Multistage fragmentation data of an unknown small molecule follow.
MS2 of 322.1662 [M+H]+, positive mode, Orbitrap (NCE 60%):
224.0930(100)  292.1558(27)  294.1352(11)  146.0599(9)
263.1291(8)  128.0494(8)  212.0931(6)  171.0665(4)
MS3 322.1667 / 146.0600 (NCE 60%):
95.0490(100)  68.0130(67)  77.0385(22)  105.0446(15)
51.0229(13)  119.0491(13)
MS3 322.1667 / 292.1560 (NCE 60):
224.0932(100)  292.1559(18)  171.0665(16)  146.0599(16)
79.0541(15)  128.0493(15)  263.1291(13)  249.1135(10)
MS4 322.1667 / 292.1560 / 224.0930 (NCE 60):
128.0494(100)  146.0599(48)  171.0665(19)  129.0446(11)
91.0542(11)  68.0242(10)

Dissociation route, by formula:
C18H20N5O+, minus CH2O gives C17H18N5+, minus C5H8 gives C12H10N5+
FORMULA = C18H19N5O
NAME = 7-{5-phenyl-[1,2,4]triazolo[1,5-a]pyrimidin-7-yl}-1-oxa-7-azaspiro[3.5]nonane
SMILES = c1ccc(-c2cc(N3CCC4(CCO4)CC3)n3ncnc3n2)cc1
